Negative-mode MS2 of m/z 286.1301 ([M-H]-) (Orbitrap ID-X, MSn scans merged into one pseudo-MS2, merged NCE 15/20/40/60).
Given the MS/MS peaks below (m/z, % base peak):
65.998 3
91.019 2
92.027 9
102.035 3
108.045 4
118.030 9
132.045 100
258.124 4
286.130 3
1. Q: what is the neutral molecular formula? C14H17N5O2
2. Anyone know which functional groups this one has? amide, phenol, secondary amine, benzene ring, piperidine
3. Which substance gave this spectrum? N-(2-hydroxyphenyl)-1-(piperidin-4-yl)-1H-1,2,3-triazole-4-carboxamide
4. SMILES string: O=C(Nc1ccccc1O)c1cn(C2CCNCC2)nn1
